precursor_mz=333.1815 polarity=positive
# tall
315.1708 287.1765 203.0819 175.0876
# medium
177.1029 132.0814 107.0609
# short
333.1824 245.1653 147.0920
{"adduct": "[M+H]+", "candidate_formulas": "C18H30ClFS (+0.4 ppm), C18H24N2O4 (+1.9 ppm), C17H29ClO4 (-3.7 ppm), C16H21FN6O (-5.6 ppm); 35 CHNOPSFCl formulas within 10 ppm", "formula": "C18H24N2O4", "fragments": "315.1708 C18H23N2O3+, 287.1765 C17H23N2O2+, 245.1653 C15H21N2O+, 203.0819 C11H11N2O2+, 177.1029 C10H13N2O+, 175.0876 C10H11N2O+, 132.0814 C9H10N+, 107.0609 C6H7N2+", "groups": "carboxylic acid; amide; lactam; benzene ring", "smiles": "c1cc(N2CCCC2=O)ccc1NC(=O)CC(CC)(CC)C(=O)O", "instrument": "Bruker timsTOF Pro 2", "collision_energy": "stepped 20/40/60 eV", "ccs": "185.7"}
